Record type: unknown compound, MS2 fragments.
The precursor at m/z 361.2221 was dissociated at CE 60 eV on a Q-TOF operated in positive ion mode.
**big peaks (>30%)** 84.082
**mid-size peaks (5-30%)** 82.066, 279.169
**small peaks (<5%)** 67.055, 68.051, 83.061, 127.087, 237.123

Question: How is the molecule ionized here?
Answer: [M+H]+
Question: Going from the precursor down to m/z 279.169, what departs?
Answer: C4H6N2
Question: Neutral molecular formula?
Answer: C17H27F3N4O
Question: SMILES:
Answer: C1CC(Cn2ccnc2C)N(C(=O)NC(CC(C)(C)C)C(F)(F)F)C1
Question: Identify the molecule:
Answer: 2-[(2-methyl-1H-imidazol-1-yl)methyl]-N-(1,1,1-trifluoro-4,4-dimethylpentan-2-yl)pyrrolidine-1-carboxamide
